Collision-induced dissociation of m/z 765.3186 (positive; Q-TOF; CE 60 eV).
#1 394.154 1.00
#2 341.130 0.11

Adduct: [2M+Na]+
Formula: C20H22FN3O3
Fragments: 394.154 C20H22FN3NaO3+
